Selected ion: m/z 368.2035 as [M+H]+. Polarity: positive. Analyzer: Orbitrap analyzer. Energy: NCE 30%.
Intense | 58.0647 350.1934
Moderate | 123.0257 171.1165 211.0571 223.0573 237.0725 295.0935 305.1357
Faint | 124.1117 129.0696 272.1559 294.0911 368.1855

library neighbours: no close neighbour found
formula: C23H29NOS
smiles: CN(C)CC1CCCCC1C1(O)c2ccccc2CSc2ccccc21
